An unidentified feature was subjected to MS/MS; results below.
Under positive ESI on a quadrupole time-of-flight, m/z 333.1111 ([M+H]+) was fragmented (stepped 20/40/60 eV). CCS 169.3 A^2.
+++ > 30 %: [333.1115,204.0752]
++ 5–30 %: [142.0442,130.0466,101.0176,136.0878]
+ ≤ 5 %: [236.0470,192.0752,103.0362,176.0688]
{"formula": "C12H15F3N6S", "smiles": "N(C)(Cc1nnc2n1CC(C(F)(F)F)CC2)c1nc(C)ns1"}
